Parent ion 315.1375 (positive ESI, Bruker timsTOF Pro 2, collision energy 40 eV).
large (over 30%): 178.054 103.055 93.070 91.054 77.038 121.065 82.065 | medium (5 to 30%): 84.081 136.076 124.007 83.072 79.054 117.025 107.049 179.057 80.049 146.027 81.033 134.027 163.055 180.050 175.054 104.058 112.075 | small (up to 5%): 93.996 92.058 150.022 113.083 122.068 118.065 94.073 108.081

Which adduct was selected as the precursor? [M+H]+. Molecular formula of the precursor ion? C14H23N2O4S+. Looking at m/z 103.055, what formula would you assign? C8H7+. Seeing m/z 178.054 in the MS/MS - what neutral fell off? C8H11NO. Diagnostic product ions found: 84.081 = tetrahydropyridinium (piperidine type). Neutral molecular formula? C14H22N2O4S. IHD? 5. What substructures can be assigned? methoxy; sulfonamide; piperidine; pyrrolidine; furan. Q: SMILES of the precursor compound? COC1CCCN(S(=O)(=O)N2CCCC2c2ccco2)C1.
